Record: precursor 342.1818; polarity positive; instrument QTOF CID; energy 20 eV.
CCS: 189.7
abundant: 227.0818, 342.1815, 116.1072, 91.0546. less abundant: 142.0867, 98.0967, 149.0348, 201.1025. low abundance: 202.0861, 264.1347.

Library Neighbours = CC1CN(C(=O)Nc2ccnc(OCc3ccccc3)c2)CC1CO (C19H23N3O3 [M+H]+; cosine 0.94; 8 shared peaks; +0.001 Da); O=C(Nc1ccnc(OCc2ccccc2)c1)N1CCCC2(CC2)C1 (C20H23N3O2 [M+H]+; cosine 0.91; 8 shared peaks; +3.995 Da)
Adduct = [M+H]+
Candidate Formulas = C19H23N3O3 (+1.7 ppm), C14H32ClN3S2 (+5.6 ppm), C11H28ClN7OS (-5.7 ppm); 40 CHNOPSFCl formulas within 10 ppm
Formula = C19H23N3O3
Precursor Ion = C19H24N3O3+
Fragments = 227.0818 C13H11N2O2+; 116.1072 C6H14NO+; 91.0546 C7H7+
Diagnostic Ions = 91.0546 = benzyl/tropylium
Smiles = CC(O)C1CCN(C(=O)Nc2ccnc(OCc3ccccc3)c2)C1
